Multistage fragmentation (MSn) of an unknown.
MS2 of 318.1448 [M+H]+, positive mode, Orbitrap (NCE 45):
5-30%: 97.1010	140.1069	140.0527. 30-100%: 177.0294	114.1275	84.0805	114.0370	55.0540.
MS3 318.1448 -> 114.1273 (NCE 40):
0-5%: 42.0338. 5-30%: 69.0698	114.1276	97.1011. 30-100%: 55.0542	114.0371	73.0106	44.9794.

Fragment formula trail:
C14H22F2N3OS+ -(C7H6F2N2OS)-> C7H16N+
- Elemental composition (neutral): C14H21F2N3OS
- Which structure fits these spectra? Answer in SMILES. CC1CCCN(C(=O)Cc2csc(NCC(F)F)n2)C1C
